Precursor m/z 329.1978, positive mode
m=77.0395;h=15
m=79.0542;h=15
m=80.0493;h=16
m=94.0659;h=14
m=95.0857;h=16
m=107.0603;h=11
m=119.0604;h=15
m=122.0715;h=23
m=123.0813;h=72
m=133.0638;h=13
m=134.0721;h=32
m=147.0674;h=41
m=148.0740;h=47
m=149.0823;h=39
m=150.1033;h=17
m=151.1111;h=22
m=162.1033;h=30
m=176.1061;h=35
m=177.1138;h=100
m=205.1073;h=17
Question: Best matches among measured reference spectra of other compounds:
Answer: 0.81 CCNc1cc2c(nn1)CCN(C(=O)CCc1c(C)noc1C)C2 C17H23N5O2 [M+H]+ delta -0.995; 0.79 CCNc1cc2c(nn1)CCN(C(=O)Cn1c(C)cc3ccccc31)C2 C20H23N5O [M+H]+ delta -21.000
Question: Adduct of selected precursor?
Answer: [M+H]+
Question: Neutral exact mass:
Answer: 328.1899
Question: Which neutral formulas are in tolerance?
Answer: C11H24N10S (-0.3 ppm), C18H24N4O2 (+1.8 ppm), C15H30F2O3S (+6.6 ppm), C15H25F5N2 (-10.0 ppm); 29 CHNOPSFCl formulas within 10 ppm
Question: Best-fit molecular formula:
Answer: C18H24N4O2
Question: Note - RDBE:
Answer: 9
Question: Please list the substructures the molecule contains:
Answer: amide; furan
Question: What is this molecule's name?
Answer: 2-(2,5-dimethylfuran-3-yl)-1-[3-(ethylamino)-5H,6H,7H,8H-pyrido[4,3-c]pyridazin-6-yl]propan-1-one
Question: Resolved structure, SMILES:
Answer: O=C(C(C)c1cc(C)oc1C)N1CCc2nnc(NCC)cc2C1
Question: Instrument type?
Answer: Bruker timsTOF Pro 2
Question: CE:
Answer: 60 eV
Question: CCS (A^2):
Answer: 176.7
